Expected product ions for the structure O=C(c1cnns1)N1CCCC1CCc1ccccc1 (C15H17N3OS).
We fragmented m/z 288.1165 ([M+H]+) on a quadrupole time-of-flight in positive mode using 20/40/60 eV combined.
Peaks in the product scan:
70.066 | 14% = C4H8N+; 91.055 | 100% = C7H7+; 98.061 | 47% = C5H8NO+; 115.055 | 18% = C9H7+; 117.070 | 35% = C9H9+; 174.128 | 14% = C12H16N+; 202.123 | 95% = C13H16NO+; 288.117 | 44% = C15H18N3OS+
CCS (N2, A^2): 162.3
